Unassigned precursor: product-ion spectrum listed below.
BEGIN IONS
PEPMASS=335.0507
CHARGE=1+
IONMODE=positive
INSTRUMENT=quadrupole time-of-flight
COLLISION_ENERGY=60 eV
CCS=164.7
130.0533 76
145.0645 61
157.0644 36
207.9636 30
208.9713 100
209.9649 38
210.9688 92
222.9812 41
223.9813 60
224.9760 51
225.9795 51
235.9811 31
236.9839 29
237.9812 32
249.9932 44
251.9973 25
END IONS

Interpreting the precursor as [M+H]+ gives M = 335.0507 - 1.0073, i.e. 334.0434 Da.
The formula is C14H15BrN4O (+1.5 ppm, RDBE 9).
Interpreting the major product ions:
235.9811 C9H7BrN3+, loss of C5H9NO
223.9813 C8H7BrN3+, loss of C6H9NO
208.9713 C8H6BrN2+, loss of C6H10N2O
207.9636 C8H5BrN2+, loss of C6H11N2O
130.0533 C8H6N2+, loss of C6H10BrN2O
Cleaved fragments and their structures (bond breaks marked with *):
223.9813 *N(*)c1ccnc2cc(Br)cnc12
208.9713 *c1ccnc2cc(Br)cnc12
207.9636 *c1ccnc2cc(Br)cnc12
130.0533 *c1cnc2c(*)ccnc2c1
Verdict: n1cc(Br)cc2nccc(N3CCCC(C(N)=O)C3)c12 (formula C14H15BrN4O).
